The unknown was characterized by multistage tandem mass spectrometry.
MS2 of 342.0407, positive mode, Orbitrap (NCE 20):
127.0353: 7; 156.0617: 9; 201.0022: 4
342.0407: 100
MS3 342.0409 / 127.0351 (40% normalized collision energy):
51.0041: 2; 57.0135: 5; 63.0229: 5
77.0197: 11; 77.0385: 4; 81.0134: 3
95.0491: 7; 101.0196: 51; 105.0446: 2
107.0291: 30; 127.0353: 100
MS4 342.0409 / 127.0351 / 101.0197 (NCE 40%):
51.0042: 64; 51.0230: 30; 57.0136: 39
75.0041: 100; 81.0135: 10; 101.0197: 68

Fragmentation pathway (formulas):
C14H15BrF2N3+, minus C7H10BrN3 gives C7H5F2+, minus C2H2 gives C5H3F2+
1. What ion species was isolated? [M+H]+
2. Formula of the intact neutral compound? C14H14BrF2N3
3. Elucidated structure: Fc1ccc(CN2CC(Cn3cc(Br)cn3)C2)cc1F
